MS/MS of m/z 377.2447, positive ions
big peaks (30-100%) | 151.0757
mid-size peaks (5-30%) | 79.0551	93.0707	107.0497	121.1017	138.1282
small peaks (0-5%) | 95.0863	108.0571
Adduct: [M+H]+
Mass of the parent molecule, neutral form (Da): 376.2362
So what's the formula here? C21H32N2O4
Peak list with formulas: 151.0757 C9H11O2+, 138.1282 C9H16N+, 121.1017 C9H13+, 107.0497 C7H7O+, 95.0863 C7H11+, 93.0707 C7H9+, 79.0551 C6H7+
Detected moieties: methoxy, urea, benzene ring
Write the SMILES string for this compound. CCOC1CC(NC(=O)NCc2ccc(OC)c(OC)c2)C12CCCCC2
Which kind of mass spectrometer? Bruker timsTOF Pro 2
CE: 40 eV
Collision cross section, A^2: 189.9
